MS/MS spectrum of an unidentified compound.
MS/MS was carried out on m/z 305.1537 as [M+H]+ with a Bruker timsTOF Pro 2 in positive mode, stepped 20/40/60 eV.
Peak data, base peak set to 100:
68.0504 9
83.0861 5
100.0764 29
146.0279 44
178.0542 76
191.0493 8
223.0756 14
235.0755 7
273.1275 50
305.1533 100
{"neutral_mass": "304.1457", "precursor_ion": "C13H25N2O4S+", "fragments": "273.1275 C12H21N2O3S+; 235.0755 C8H15N2O4S+; 223.0756 C7H15N2O4S+; 191.0493 C6H11N2O3S+; 178.0542 C6H12NO3S+; 146.0279 C5H8NO2S+; 100.0764 C5H10NO+; 68.0504 C4H6N+", "neutral_losses": "CH4O (methanol) to 273.1275", "formula": "C13H24N2O4S", "rdbe": "3", "groups": "amide; methoxy; sulfonamide; pyrrolidine", "smiles": "COC1CC(C(=O)N2CCCC2(C)C)N(S(C)(=O)=O)C1"}
